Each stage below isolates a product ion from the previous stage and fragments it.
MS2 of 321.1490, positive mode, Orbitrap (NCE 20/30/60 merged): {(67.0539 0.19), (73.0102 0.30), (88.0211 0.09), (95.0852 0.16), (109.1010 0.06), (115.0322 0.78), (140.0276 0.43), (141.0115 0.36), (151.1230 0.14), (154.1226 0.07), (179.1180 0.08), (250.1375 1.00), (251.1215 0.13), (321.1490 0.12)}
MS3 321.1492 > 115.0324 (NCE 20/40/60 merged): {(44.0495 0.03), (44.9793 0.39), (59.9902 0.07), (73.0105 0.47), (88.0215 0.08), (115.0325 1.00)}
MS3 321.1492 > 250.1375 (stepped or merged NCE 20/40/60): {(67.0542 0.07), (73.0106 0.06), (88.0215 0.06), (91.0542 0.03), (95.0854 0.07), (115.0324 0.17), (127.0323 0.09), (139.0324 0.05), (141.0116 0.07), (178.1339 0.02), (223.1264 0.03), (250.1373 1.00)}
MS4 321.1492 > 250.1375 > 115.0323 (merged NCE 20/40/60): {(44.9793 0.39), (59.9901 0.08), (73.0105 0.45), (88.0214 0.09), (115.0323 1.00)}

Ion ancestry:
C14H21N6OS+ -(C10H14N4O)-> C4H7N2S+
adduct: [M+H]+
formula: C14H20N6OS
smiles: Cc1cnc(NC(=O)CC2(Cn3cnnn3)CCCCC2)s1
